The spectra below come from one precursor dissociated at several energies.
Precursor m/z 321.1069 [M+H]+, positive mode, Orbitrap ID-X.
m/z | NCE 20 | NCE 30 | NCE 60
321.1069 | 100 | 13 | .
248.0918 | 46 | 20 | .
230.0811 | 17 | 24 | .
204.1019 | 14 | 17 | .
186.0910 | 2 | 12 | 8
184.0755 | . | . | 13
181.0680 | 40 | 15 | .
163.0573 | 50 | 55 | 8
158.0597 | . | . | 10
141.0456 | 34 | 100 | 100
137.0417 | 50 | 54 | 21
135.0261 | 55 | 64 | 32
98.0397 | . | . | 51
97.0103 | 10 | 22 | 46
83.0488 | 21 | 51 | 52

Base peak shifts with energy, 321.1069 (C16H18FN2O2S+) first, then 141.0456 (C6H6FN2O+) at the top of the ramp.
fragments: 204.1019 C12H14NO2+, 181.0680 C10H13OS+, 163.0573 C10H11S+, 141.0456 C6H6FN2O+, 137.0417 C8H9S+, 135.0261 C8H7S+, 98.0397 C5H5FN+, 97.0103 C5H5S+
formula: C16H17FN2O2S
smiles: c1(F)cncc(C(=O)NC(c2cccs2)C2CCOCC2)c1
